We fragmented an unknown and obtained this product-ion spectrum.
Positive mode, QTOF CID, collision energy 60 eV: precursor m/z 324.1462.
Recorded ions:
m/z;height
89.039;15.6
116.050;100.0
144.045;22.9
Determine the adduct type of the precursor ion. [M+H]+
Mass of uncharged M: 323.1382
Which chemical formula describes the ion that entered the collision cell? C17H18N5O2+
Assigned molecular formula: C17H17N5O2
Please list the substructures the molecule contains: amide, lactam, benzene ring, indole, pyrazole
In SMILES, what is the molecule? c1c(N2CCC(NC(=O)c3ccc4cc[nH]c4c3)C2=O)cnn1C
